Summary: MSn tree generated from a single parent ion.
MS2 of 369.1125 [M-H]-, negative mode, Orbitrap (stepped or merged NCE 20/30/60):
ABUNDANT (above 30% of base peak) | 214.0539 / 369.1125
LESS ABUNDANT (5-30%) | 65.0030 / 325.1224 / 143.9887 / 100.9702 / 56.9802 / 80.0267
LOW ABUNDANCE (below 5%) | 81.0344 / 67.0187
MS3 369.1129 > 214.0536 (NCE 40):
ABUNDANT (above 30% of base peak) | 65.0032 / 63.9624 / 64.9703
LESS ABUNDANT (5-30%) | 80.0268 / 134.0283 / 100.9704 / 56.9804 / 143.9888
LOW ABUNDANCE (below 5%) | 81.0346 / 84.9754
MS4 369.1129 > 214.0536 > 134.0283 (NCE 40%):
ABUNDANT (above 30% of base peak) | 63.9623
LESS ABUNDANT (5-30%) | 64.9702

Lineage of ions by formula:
C16H21N2O6S- -(C7H9NO3)-> C9H12NO3S- -(C5H4O)-> C4H8NO2S-
{"formula": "C16H22N2O6S", "smiles": "Cc1oc(C(=O)N2CCCC(C(=O)O)C2)cc1S(=O)(=O)N1CCCC1"}
